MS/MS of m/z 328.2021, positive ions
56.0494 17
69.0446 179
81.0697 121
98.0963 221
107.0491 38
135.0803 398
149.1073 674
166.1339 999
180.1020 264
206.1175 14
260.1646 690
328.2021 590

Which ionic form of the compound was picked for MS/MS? [M+H]+. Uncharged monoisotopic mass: 327.1947. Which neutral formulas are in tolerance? C19H25N3O2 (+0.4 ppm), C9H23F2N9O2 (+1.7 ppm), C14H25F4N3O (+4.4 ppm), C17H30NO3P (-4.6 ppm); 13 CHNOPSFCl formulas within 5 ppm. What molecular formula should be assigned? C19H25N3O2. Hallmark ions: 107.0491 = hydroxybenzyl. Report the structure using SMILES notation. CCOc1ccc(CC(=O)NC2CCC(n3cccn3)CC2)cc1. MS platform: Orbitrap ID-X. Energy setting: 30% (normalized).
